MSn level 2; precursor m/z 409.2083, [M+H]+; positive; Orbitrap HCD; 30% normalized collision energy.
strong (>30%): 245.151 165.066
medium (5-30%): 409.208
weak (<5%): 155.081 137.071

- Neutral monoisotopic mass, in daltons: 408.2022
- Loss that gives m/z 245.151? C8H8N2O2
- Neutral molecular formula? C20H24N8O2
- Calculate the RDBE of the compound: 13
- Translate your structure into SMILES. Cc1ncn(CC(=O)N2CC3CN(c4ncnc5c4ncn5C)CC3C2)c(=O)c1C
